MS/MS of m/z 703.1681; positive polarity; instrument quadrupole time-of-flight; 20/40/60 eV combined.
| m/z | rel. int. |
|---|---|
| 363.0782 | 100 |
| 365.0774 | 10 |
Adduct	[2M+Na]+
Formula	C18H16N2O3S
